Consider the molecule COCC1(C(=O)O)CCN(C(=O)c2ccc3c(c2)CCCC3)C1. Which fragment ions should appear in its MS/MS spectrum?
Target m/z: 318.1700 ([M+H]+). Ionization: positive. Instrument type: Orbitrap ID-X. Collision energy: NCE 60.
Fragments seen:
* 91.0539(52) (C7H7+)
* 103.0538(2) (C8H7+)
* 115.0539(2) (C9H7+)
* 116.0618(11) (C9H8+)
* 129.0695(14) (C10H9+)
* 131.0852(15) (C10H11+)
* 149.0957(21)
* 159.0801(100) (C11H11O+)
